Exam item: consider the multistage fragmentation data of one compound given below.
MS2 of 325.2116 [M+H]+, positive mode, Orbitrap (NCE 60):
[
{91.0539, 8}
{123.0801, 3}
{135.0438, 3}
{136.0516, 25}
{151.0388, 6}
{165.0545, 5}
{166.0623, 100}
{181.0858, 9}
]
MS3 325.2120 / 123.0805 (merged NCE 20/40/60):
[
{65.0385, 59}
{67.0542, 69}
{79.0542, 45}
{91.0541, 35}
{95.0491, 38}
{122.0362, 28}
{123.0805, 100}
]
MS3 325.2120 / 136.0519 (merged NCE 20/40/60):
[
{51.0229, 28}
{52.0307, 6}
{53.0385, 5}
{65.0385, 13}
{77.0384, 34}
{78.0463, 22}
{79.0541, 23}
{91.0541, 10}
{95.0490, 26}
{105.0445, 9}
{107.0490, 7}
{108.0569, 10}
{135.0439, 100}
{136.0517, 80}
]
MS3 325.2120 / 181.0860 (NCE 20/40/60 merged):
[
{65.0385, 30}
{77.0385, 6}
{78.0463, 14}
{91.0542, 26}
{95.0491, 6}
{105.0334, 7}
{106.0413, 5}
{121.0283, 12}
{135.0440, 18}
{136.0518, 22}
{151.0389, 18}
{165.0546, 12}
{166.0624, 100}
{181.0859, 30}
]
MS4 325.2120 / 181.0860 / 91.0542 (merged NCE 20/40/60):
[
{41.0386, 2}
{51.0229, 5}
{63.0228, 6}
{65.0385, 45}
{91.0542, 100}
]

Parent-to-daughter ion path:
C17H29N2O4+, minus C9H18N2O3 gives C8H11O+
C17H29N2O4+, minus C9H21N2O2 gives C8H8O2+
C17H29N2O4+, minus C7H16N2O gives C10H13O3+, minus C3H6O3 gives C7H7+
FORMULA	C17H28N2O4
SMILES	COc1ccc(CNCCCN2CCOCC2)c(OC)c1OC
